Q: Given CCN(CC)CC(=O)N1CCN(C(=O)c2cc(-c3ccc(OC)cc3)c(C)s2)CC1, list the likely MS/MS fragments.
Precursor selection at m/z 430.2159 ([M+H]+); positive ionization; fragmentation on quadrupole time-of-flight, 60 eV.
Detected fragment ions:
|| Ion m/z || RA || assignment ||
|| 231.0483 || 191 || C13H11O2S+ ||
|| 203.0537 || 35 || C12H11OS+ ||
|| 188.0294 || 32 ||  ||
|| 159.0814 || 117 ||  ||
|| 146.0729 || 44 ||  ||
|| 86.0975 || 999 || C5H12N+ ||
